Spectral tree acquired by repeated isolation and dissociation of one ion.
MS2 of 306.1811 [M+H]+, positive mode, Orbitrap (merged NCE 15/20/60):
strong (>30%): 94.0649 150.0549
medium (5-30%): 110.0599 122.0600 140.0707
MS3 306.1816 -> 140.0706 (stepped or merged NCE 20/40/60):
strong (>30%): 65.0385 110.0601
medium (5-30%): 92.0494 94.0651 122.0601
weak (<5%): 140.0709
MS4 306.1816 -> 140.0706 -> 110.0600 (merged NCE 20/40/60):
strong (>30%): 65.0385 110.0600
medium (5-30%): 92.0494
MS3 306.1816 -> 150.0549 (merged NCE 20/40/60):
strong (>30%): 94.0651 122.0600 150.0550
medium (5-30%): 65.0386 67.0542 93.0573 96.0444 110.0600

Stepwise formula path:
C16H24N3O3+ -(C9H14N2O)-> C7H10NO2+ -(CH2O)-> C6H8NO+
C16H24N3O3+ -(C8H16N2O)-> C8H8NO2+
Which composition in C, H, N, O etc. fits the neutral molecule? C16H23N3O3
Connectivity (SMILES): Cc1ccn(CC(=O)N2CCNC(=O)C2CC(C)C)c(=O)c1
